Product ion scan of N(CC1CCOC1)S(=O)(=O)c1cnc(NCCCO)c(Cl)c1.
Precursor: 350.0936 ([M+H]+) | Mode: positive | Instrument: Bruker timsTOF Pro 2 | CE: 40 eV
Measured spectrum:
139.007,634
141.022,347
157.017,258
167.038,95
176.095,511
202.968,999
204.984,104
212.072,323
213.078,198
219.994,137
220.979,350
227.059,242
229.074,360
231.995,353
260.025,176
275.026,97
278.036,905
293.036,183
350.093,923
Collision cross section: 181.7
